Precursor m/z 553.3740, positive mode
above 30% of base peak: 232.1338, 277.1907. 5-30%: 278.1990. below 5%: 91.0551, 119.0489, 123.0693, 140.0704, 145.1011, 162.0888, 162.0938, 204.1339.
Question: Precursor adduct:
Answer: [2M+H]+
Question: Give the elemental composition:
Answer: C16H24N2O2
Question: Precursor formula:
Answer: C32H49N4O4+
Question: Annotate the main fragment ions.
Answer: 277.1907 C16H25N2O2+; 232.1338 C14H18NO2+
Question: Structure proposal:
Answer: CC1COCCN(C(=O)c2ccc(CN(C)C)cc2)C1
Question: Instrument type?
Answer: Bruker timsTOF Pro 2
Question: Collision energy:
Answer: 40 eV
Question: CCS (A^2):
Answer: 238.3
